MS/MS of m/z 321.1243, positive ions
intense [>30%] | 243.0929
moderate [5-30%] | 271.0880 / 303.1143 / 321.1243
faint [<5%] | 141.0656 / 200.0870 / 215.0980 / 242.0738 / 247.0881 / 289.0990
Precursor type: [M+H]+
Molecular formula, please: C16H17FN2O4
Fragment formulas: 303.1143 C16H16FN2O3+; 271.0880 C15H12FN2O2+; 243.0929 C14H12FN2O+; 215.0980 C13H12FN2+
Parent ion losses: H2O (water) to 303.1143
Class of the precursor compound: Benzene and substituted derivatives / Halobenzenes
Can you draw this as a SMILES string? O(C)C(=O)C1C(c2cccc(F)c2)c2c([nH][nH]c2=O)CC1(C)O
Name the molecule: methyl 4-(3-fluorophenyl)-3,6-dihydroxy-6-methyl-4,5,6,7-tetrahydro-1H-indazole-5-carboxylate
MS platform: Orbitrap ID-X
Energy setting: 30% (normalized)
